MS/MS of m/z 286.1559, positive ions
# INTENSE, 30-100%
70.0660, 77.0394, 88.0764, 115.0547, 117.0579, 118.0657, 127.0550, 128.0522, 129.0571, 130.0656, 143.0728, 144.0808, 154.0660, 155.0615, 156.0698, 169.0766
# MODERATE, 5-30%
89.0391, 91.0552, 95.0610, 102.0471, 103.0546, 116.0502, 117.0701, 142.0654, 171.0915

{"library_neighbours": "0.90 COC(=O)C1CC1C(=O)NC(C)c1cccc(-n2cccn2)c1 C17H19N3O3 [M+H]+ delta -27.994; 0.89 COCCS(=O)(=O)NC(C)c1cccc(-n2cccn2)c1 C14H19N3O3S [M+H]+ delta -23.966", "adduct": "[M+H]+", "formula": "C16H19N3O2", "fragments": "156.0698 C10H8N2+, 77.0394 C6H5+, 70.0660 C4H8N+", "smiles": "CCC(C(=O)O)N1CCc2c(cnn2-c2ccccc2)C1", "instrument": "Bruker timsTOF Pro 2", "collision_energy": "60 eV", "ccs": "171.1"}
